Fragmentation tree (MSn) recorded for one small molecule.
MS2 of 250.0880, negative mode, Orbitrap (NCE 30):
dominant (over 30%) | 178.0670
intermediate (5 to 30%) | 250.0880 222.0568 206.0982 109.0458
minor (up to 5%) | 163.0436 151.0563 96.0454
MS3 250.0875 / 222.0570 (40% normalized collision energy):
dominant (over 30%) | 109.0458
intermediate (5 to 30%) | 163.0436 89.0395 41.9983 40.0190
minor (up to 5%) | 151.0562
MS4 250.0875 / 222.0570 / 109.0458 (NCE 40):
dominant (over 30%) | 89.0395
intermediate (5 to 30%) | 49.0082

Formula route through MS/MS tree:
C13H13FNO3-, minus C2H4 gives C11H9FNO3-, minus C4H3NO3 gives C7H6F-
Adduct	[M-H]-
Formula	C13H14FNO3
Smiles	Cc1cc(F)cc(C(=O)NC2(C(=O)O)CCC2)c1
